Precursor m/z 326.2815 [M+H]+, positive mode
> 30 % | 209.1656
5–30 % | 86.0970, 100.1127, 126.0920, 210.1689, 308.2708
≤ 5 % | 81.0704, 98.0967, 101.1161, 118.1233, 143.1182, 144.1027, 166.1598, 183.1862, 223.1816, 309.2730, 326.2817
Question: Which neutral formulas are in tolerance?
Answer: C18H35N3O2 (+4.0 ppm), C13H33F2N7 (-7.2 ppm), C23H35N (-8.4 ppm), C11H32FN9O (+8.7 ppm)
Question: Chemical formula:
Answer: C18H35N3O2
Question: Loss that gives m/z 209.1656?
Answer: C6H15NO
Question: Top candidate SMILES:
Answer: CCN(CC(C)(C)O)C(=O)NC1CCC(N2CCCCC2)CC1
Question: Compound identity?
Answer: 3-ethyl-3-(2-hydroxy-2-methylpropyl)-1-[4-(piperidin-1-yl)cyclohexyl]urea
Question: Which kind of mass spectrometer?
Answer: Bruker timsTOF Pro 2
Question: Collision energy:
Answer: 40 eV
